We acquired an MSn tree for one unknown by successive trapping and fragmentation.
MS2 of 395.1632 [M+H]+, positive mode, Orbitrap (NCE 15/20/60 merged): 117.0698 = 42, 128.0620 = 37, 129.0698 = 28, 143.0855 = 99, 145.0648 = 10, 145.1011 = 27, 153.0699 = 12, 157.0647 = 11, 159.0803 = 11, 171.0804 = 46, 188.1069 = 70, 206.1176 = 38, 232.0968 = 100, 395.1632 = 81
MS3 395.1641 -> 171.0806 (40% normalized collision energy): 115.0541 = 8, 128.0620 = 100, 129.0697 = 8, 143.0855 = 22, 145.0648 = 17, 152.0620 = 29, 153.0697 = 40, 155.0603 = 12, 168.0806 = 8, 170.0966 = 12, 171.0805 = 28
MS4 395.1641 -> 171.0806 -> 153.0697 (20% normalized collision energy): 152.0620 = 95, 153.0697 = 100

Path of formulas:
C19H27N2O5S+ -(C7H16N2O4S)-> C12H11O+ -(H2O)-> C12H9+
{"formula": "C19H26N2O5S", "smiles": "O=C(O)c1ccccc1C1CCN(C(=O)NCC2CCCCS2(=O)=O)CC1"}
